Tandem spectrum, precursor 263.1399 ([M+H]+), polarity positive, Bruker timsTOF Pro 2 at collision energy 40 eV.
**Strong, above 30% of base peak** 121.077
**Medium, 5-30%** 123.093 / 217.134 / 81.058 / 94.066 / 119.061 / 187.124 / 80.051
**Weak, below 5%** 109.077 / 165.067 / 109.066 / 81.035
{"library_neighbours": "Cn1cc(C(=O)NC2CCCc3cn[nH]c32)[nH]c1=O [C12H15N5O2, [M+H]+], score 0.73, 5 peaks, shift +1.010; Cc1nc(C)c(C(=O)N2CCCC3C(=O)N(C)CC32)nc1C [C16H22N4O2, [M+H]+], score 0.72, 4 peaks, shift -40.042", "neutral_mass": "262.1317", "formula": "C14H18N2O3", "fragments": "217.134 C13H17N2O+, 123.093 C7H11N2+, 121.077 C7H9N2+, 94.066 C6H8N+, 81.058 C5H7N+", "neutral_losses": "CH2O2 (formic acid (or H2O + CO)) to 217.134", "groups": "carboxylic acid; pyridine; piperidine", "smiles": "C1CCN(c2cccc(C(=O)O)n2)CC12CCOC2"}
